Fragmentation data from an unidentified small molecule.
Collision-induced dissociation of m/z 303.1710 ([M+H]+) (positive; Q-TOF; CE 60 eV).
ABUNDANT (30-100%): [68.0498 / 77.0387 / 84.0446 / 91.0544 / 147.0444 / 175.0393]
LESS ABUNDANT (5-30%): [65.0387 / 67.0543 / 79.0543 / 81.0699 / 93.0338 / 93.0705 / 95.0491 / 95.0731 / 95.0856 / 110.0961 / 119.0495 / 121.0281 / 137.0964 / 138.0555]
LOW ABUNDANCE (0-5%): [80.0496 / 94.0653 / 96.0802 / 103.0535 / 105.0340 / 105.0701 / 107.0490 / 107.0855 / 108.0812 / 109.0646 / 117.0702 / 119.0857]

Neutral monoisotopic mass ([M+H]+): 303.1710 - 1.0073 = 302.1637 Da
21 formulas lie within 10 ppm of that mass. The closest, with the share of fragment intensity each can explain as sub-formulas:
C10H22N8OS 0.0 ppm, 100%
C17H22N2O3 +2.3 ppm, 100%
C12H23ClN6O +5.1 ppm, 94%
C11H23N6O2P +5.7 ppm, 89%
C10H19FN8O2 +7.4 ppm, 89%
Tie-break: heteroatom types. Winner C17H22N2O3 (+2.3 ppm, RDBE 8); runner-up C10H22N8OS needs more element kinds.
Observed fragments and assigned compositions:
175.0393 C10H7O3+, loss of C7H16N2
147.0444 C9H7O2+, loss of C8H16N2O
91.0544 C7H7+, loss of C10H16N2O3
84.0446 C4H6NO+, loss of C13H17NO2
68.0498 C4H6N+, loss of C13H17NO3
Bond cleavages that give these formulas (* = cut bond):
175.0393 *C(=O)CCOc1cccc(C(*)=O)c1
Compound: CC1(C)C2CN(C(=O)CCOc3cccc(C(N)=O)c3)CC21; Formula: C17H22N2O3
